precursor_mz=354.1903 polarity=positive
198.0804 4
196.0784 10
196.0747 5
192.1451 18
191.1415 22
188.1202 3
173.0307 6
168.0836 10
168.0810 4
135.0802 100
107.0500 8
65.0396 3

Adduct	[M+Na]+
Formula	C17H25N5O2
Smiles	CC(C)COc1ccc(C(C)(C)C(=O)N(C)Cc2nnn[nH]2)cc1
Name	N,2-dimethyl-2-[4-(2-methylpropoxy)phenyl]-N-[(1H-1,2,3,4-tetrazol-5-yl)methyl]propanamide
Instrument	Bruker timsTOF Pro 2
Collision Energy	40 eV
Ccs	197.4
